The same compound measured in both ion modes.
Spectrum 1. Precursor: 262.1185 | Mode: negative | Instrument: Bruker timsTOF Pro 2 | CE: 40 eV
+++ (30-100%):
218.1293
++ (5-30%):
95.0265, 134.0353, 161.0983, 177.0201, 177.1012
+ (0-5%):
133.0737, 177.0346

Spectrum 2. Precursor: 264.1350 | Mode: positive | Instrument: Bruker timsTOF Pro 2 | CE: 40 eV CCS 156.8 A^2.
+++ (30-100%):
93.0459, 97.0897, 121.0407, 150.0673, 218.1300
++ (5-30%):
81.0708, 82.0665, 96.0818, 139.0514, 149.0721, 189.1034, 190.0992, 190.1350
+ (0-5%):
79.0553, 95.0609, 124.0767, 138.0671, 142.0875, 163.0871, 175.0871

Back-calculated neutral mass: 263.1258 from 262.1185 as [M-H]-, 263.1277 from 264.1350 as [M+H]+.
Formula: C13H17N3O3
Fragments: from the [M-H]- precursor, 218.1293 C12H16N3O-, 177.1012 C10H13N2O-, 134.0353 C6H4N3O-
Smiles: Cc1ccc(C(=O)N2CCCC(C)(C(=O)O)C2)nn1
